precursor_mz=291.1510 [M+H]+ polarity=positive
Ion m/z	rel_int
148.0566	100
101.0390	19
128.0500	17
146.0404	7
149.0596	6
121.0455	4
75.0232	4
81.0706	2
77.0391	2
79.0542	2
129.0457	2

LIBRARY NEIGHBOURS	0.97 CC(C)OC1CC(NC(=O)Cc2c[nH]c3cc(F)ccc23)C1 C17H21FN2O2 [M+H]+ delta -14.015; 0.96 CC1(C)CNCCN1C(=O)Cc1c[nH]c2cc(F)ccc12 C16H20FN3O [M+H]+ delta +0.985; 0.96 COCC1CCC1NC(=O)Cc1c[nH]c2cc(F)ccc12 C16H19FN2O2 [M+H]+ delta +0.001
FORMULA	C16H19FN2O2
FRAGMENTS	148.0566 C9H7FN+, 146.0404 C9H5FN+, 128.0500 C9H6N+, 101.0390 C8H5+
SMILES	O=C(Cc1c[nH]c2cc(F)ccc12)NCC1CCCCO1
NAME	2-(6-fluoro-1H-indol-3-yl)-N-[(oxan-2-yl)methyl]acetamide
INSTRUMENT	Bruker timsTOF Pro 2
COLLISION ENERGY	60 eV
CCS	168.3
